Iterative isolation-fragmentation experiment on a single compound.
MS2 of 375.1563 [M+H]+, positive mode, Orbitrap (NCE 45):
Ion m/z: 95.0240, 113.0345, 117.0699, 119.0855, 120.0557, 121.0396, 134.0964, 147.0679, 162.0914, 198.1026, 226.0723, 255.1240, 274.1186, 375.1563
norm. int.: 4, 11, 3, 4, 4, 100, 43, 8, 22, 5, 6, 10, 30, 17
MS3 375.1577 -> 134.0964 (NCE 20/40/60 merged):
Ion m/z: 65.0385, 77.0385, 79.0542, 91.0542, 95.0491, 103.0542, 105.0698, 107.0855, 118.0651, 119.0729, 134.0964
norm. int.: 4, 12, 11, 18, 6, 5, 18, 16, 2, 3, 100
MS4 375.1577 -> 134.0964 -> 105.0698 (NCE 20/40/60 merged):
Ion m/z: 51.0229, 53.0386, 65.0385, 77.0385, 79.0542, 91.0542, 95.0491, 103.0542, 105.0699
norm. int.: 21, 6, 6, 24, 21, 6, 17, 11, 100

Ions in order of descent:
C20H19N6O2+ -(C11H7N5O2)-> C9H12N+ -(CH3N)-> C8H9+
Formula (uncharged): C20H18N6O2. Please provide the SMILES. Cc1ccc(C)c(NC(=O)Cn2cnc(-c3noc(-c4ccncc4)n3)c2)c1.
